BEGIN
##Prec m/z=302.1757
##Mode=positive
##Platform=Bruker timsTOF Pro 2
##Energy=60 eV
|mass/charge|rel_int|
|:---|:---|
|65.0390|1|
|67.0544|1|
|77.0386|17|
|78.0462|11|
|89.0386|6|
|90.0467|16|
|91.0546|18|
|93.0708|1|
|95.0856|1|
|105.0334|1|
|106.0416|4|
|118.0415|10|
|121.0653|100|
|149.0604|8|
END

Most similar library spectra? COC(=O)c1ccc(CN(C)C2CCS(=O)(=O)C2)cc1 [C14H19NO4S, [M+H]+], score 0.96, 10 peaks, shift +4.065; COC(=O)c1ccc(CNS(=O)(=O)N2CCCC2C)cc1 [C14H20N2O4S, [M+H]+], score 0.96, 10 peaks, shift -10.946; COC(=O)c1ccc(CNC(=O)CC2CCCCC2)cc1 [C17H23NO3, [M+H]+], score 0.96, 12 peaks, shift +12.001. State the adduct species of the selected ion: [M+H]+. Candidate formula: C18H23NO3. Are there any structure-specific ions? 91.0546 = benzyl/tropylium; 77.0386 = phenyl. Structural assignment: COC(=O)c1ccc(CNC(=O)CC2CC3CCC2C3)cc1.
